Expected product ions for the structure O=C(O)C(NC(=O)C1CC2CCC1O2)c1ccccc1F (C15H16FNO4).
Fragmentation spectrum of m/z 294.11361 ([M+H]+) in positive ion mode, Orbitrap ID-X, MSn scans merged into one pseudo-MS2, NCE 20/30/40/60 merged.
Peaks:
Dominant, above 30% of base peak: 79.05406 81.03330 97.04476 97.06469 124.05564 125.03962 153.03459 170.06134. Intermediate, 5-30%: 51.02293 53.03847 67.05406 69.06968 77.03851 81.06977 95.04906 143.07032 248.10834 294.11410. Minor, below 5%: 41.03857 55.01774.
